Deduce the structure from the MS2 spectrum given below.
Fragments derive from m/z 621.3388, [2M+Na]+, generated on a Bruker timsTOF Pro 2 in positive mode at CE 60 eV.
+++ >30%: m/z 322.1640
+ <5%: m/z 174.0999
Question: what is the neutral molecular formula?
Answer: C16H21N5O
Question: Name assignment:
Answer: 1-methyl-4-(2-{2-[(1H-pyrazol-1-yl)methyl]pyrrolidine-1-carbonyl}cyclopropyl)-1H-pyrazole
Question: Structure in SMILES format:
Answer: c1ccn(CC2CCCN2C(=O)C2CC2c2cnn(C)c2)n1
